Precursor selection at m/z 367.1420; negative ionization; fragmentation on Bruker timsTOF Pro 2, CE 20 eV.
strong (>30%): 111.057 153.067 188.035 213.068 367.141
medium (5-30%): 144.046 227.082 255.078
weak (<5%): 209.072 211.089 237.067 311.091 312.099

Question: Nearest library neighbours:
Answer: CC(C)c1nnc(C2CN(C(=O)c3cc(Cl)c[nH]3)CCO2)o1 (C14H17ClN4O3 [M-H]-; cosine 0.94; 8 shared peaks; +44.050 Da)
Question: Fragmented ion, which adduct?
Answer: [M-H]-
Question: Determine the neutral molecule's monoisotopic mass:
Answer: 368.1485
Question: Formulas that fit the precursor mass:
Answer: C16H27ClF2N2OS (-2.2 ppm), C19H20N4O4 (+2.2 ppm), C17H25FN4S2 (-3.2 ppm), C11H24N6O6S (+4.0 ppm), C17H30Cl2O4 (-7.7 ppm); 80 CHNOPSFCl formulas within 10 ppm
Question: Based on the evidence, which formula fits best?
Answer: C19H20N4O4
Question: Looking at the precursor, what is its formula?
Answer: C19H19N4O4-
Question: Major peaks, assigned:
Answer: 255.078 C14H11N2O3-; 237.067 C14H9N2O2-; 227.082 C13H11N2O2-; 213.068 C12H9N2O2-; 153.067 C7H9N2O2-; 144.046 C9H6NO-; 111.057 C5H7N2O-
Question: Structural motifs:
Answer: amide, benzene ring, pyridine, morpholine
Question: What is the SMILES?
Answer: CC(C)c1nnc(C2CN(C(=O)c3cc4ccccc4c(=O)[nH]3)CCO2)o1
